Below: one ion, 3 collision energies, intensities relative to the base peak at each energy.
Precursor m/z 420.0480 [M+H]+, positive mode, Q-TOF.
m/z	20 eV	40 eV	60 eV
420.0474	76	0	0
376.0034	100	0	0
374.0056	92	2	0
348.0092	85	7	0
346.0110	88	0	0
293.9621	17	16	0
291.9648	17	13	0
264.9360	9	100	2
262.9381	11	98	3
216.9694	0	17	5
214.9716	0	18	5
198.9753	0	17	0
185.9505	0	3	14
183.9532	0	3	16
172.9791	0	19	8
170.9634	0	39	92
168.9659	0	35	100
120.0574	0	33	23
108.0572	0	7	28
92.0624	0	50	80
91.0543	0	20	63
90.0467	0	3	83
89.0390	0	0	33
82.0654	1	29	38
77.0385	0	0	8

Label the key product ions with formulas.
374.0056 C14H17BrNO4S+, 346.0110 C13H17BrNO3S+, 291.9648 C9H11BrNO3S+, 183.9532 C7H5BrO+, 168.9659 C7H6Br+, 120.0574 C8H8O+, 108.0572 C7H8O+, 92.0624 C7H8+
Empirical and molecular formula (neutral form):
C16H22BrNO5S
Elucidated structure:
c1(S(=O)(=O)N2CCC(C(=O)OCC)CC2)cc(Br)c(C)cc1OC
